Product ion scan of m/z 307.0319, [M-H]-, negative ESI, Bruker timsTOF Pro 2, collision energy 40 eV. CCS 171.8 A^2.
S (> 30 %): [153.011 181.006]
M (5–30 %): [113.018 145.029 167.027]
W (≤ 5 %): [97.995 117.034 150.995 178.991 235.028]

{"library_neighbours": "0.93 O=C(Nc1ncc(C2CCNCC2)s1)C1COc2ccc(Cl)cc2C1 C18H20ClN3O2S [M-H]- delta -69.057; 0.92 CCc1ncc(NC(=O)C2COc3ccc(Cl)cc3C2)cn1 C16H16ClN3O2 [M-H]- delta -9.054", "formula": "C14H13ClN2O2S", "fragments": "181.006 C9H6ClO2-, 167.027 C9H8ClO-, 153.011 C8H6ClO-, 145.029 C9H5O2-, 113.018 C4H5N2S-", "smiles": "Cc1cnc(NC(=O)C2COc3ccc(Cl)cc3C2)s1"}
